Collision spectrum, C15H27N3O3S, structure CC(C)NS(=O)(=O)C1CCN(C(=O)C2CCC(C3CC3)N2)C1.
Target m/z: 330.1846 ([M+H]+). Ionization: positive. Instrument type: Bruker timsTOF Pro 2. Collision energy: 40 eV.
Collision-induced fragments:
m/z 67.0544 4% C5H7+, 68.0497 8% C4H6N+, 70.0654 4% C4H8N+, 77.0386 4% C6H5+, 82.0649 5% C5H8N+, 91.0543 6% C7H7+, 93.0700 14% C7H9+, 108.0813 7% C7H10N+, 110.0968 100% C7H12N+, 134.0272 4% C4H8NO2S+, 151.0539 2%, 156.0453 7%, 193.1011 17%
CCS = 178.9
